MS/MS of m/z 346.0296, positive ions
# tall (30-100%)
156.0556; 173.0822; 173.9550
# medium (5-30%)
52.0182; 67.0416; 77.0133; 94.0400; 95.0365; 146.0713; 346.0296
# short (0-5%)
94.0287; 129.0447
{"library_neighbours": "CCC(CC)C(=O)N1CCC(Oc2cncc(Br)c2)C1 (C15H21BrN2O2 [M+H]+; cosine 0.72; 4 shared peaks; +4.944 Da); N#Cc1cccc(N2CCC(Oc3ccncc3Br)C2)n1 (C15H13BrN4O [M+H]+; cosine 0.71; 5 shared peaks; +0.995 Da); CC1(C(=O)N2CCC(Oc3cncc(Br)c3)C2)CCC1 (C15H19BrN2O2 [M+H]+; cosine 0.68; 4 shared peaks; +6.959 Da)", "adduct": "[M+H]+", "neutral_mass": "345.0225", "formula": "C14H12BrN5O", "groups": "nitrile; pyridine; pyrrolidine; aryl bromide", "smiles": "N#Cc1nccnc1N1CCC(Oc2ccncc2Br)C1", "instrument": "Orbitrap ID-X, MSn scans merged into one pseudo-MS2", "collision_energy": "stepped or merged NCE 15/20/40/60"}
